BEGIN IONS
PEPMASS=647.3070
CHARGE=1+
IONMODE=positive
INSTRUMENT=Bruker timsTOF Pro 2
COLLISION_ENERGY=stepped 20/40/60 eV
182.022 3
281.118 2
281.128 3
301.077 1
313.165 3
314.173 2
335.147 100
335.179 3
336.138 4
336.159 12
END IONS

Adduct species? [2M+Na]+
Top-ranked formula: C17H20N4O2
Give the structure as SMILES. N(CC1CN2CCCC2CO1)C(=O)c1cnc2ccccc2n1
